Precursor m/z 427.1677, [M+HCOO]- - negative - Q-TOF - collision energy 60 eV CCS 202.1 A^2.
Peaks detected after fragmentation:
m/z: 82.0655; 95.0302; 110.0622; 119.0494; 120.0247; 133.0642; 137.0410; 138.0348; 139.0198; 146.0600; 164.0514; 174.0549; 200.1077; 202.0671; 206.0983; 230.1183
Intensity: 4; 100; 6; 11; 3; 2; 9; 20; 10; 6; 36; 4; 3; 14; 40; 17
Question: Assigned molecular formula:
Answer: C22H23FN2O3
Question: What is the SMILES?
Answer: c1cc(CNC(=O)C2CCCN(C(=O)c3ccc(F)cc3)C2)cc2c1COC2
